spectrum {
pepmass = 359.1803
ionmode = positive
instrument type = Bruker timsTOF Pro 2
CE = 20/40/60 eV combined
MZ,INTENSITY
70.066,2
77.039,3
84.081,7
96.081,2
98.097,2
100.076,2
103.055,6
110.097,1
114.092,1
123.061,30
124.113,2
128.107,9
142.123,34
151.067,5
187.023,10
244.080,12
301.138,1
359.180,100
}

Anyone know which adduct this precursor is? [M+H]+. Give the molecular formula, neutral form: C17H27FN2O3S. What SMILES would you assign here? Cc1cc(S(=O)(=O)N(C)CCN2CC(C)OC(C)C2)cc(C)c1F.
